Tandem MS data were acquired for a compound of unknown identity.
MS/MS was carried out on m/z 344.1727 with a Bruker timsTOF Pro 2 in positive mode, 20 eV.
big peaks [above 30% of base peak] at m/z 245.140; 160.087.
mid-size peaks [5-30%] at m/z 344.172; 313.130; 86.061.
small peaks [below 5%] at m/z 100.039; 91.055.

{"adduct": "[M+H]+", "formula": "C17H21N5O3", "smiles": "C(C(=O)NC)C(=O)N1CCOCC1c1ncnn1Cc1ccccc1"}
